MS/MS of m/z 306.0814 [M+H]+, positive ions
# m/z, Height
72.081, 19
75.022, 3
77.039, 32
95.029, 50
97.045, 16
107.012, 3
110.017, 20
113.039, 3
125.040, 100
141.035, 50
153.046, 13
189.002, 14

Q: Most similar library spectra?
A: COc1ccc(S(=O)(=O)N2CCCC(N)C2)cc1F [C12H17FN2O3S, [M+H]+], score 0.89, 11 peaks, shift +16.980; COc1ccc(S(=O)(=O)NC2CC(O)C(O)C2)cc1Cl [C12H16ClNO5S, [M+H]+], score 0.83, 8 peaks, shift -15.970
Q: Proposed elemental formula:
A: C12H16FNO5S
Q: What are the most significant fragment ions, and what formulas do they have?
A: 125.040 C7H6FO+, 110.017 C6H3FO+, 95.029 C6H4F+, 77.039 C6H5+, 72.081 C4H10N+
Q: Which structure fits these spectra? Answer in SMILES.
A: CCCN(CC(=O)O)S(=O)(=O)c1ccc(OC)c(F)c1
Q: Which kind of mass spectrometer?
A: Bruker timsTOF Pro 2
Q: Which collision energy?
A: 40 eV
Q: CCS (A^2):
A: 160.9
